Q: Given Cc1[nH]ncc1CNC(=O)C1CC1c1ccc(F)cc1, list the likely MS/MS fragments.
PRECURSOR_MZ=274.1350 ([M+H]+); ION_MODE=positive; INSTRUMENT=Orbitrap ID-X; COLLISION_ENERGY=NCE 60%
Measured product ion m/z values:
MZ=54.0336|INT=9 C3H4N+
MZ=66.0335|INT=11 C4H4N+
MZ=68.0491|INT=17 C4H6N+
MZ=83.0600|INT=10 C4H7N2+
MZ=95.0600|INT=100 C5H7N2+
MZ=135.0601|INT=8 C9H8F+
MZ=163.0552|INT=7 C10H8FO+
MZ=173.0509|INT=6
